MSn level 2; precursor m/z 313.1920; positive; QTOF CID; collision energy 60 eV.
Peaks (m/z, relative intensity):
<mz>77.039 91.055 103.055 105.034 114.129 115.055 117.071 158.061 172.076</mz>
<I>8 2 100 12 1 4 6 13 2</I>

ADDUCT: [M+H]+
NEUTRAL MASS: 312.1838
DIAGNOSTIC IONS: 77.039 = phenyl
FORMULA: C19H24N2O2
RDBE: 9
GROUPS: amide, benzene ring, pyrrolidine
SMILES: CC1CC(C)(C)CN1C(=O)CCc1ncc(-c2ccccc2)o1
NAME: 3-(5-phenyl-1,3-oxazol-2-yl)-1-(2,4,4-trimethylpyrrolidin-1-yl)propan-1-one
